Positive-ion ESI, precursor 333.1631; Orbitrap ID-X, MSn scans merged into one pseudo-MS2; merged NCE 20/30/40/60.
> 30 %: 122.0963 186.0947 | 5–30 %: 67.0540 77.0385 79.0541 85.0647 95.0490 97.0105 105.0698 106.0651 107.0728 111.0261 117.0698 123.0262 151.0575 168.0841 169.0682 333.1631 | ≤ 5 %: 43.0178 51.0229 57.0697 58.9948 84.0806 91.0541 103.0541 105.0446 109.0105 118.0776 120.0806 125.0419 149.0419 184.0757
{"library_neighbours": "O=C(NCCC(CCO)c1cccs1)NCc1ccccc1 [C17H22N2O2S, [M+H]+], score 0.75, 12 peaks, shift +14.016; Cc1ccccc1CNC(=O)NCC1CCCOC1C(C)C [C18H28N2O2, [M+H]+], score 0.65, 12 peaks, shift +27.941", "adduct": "[M+H]+", "formula": "C18H24N2O2S", "fragments": "186.0947 C9H16NOS+, 169.0682 C9H13OS+, 151.0575 C9H11S+, 122.0963 C8H12N+, 107.0728 C7H9N+, 106.0651 C7H8N+, 97.0105 C5H5S+, 77.0385 C6H5+", "diagnostic_ions": "77.0385 = phenyl", "groups": "alcohol; urea; benzene ring; thiophene", "smiles": "Cc1ccc(NC(=O)NCCC(CCO)c2cccs2)cc1C"}
